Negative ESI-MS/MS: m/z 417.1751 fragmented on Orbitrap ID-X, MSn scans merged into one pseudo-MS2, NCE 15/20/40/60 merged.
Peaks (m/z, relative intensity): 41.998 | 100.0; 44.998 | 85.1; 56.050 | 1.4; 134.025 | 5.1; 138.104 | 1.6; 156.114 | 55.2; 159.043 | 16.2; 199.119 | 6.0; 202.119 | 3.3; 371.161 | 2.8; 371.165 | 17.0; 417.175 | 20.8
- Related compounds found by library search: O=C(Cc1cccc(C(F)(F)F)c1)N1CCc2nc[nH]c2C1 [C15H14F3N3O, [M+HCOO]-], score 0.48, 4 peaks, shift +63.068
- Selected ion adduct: [M+HCOO]-
- Formulas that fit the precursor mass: C17H31F3OS2 (+0.1 ppm), C15H28N6OS2 (+0.8 ppm), C17H23F3N4O2 (-1.1 ppm), C20H22F2N4O (+2.0 ppm), C16H27F3O6 (+2.5 ppm); 37 CHNOPSFCl formulas within 5 ppm
- What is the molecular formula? C17H23F3N4O2
- Interpreted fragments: 199.119 C8H15N4O2-, 159.043 C8H6F3-, 156.114 C7H14N3O-, 41.998 CNO-
- In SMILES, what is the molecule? C1(CNC(N)=O)CCCN(C(=O)NCCc2ccccc2C(F)(F)F)C1
